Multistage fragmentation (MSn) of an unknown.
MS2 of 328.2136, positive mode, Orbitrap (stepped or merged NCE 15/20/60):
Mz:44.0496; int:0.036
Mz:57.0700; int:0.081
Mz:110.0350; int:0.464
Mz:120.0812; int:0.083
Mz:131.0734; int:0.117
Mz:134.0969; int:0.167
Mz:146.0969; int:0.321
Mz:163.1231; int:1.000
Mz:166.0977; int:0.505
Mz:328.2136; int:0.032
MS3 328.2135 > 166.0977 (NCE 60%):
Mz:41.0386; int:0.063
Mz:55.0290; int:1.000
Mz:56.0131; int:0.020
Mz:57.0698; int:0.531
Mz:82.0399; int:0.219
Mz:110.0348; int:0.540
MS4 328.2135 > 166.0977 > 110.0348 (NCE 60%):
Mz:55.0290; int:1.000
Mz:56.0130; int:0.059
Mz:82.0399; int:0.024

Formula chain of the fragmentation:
C18H26N5O+ -(C10H14N2)-> C8H12N3O+ -(C4H8)-> C4H4N3O+
What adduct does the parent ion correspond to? [M+H]+. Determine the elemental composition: C18H25N5O. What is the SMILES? O=C(Nc1cnn(C(C)(C)C)c1)N1CCN(C)c2ccccc2C1.
